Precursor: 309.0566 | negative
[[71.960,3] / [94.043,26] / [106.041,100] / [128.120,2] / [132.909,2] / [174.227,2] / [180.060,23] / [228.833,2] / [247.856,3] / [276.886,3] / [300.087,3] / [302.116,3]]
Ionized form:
[M-H]-
Candidate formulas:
C13H12ClFN4O2 (+1.9 ppm), C9H5F3N10 (-3.9 ppm), C10H18N2O5S2 (-5.9 ppm), C8H10ClF3N8 (-9.8 ppm); 76 CHNOPSFCl formulas within 10 ppm
Assigned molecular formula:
C13H12ClFN4O2
Determine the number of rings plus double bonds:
9
Give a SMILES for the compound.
O=C(NC1CCOC1c1ncn[nH]1)c1cccc(Cl)c1F
Instrument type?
Bruker timsTOF Pro 2
Which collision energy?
60 eV
CCS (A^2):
173.0
